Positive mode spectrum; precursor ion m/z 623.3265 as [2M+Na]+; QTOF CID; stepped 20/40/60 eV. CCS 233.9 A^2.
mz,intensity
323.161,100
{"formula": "C15H20N6O", "name": "6-{1-[2-(methoxymethyl)-6-methylpyrimidin-4-yl]pyrrolidin-2-yl}pyridazin-3-amine", "smiles": "COCc1nc(C)cc(N2CCCC2c2ccc(N)nn2)n1"}
